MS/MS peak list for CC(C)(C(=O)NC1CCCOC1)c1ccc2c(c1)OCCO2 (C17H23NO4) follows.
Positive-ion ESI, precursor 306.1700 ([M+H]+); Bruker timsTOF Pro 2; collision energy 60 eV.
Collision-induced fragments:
77.0401 84 C6H5+; 79.0553 40 C6H7+; 91.0551 45 C7H7+; 93.0346 25 C6H5O+; 93.0708 37 C7H9+; 103.0553 71 C8H7+; 105.0343 36 C7H5O+; 105.0710 118 C8H9+; 106.0426 28 C7H6O+; 121.0657 90 C8H9O+; 123.0451 94 C7H7O2+; 131.0497 24 C9H7O+; 133.0655 28 C9H9O+; 136.0527 149 C8H8O2+; 137.0605 194 C8H9O2+; 149.0606 1000 C9H9O2+; 162.0682 76 C10H10O2+; 177.0916 308 C11H13O2+
